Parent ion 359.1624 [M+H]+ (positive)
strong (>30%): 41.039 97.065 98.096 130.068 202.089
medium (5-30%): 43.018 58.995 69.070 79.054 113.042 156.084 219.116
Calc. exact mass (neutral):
358.1562
Proposed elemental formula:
C16H26N2O5S
Fragmentation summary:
202.089 C9H16NO2S+, 97.065 C6H9O+, 41.039 C3H5+
SMILES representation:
CC1(C)CC1C(=O)NC(=CCCCCSCC(N)C(=O)O)C(=O)O
Known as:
Cilastatin
Instrument:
Orbitrap ID-X, MSn scans merged into one pseudo-MS2
Collision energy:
NCE 20/30/40/60 merged
